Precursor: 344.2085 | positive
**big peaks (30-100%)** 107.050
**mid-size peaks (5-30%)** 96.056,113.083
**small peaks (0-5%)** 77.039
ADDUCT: [M+H]+
CANDIDATE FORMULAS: C18H25N5O2 (+1.2 ppm), C12H31Cl2N7 (-1.7 ppm), C18H33NOS2 (+2.5 ppm), C15H29ClF3N3 (+3.0 ppm), C12H27F2N5O4 (-5.5 ppm); 28 CHNOPSFCl formulas within 10 ppm
FORMULA: C18H25N5O2
FRAGMENTS: 113.083 C4H9N4+, 107.050 C7H7O+, 96.056 C4H6N3+, 77.039 C6H5+
RDBE: 9
SMILES: CC(NC(=O)NCc1ccc(OC2CCCCC2)cc1)c1nc[nH]n1
INSTRUMENT: Bruker timsTOF Pro 2
COLLISION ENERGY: 40 eV
CCS: 191.1
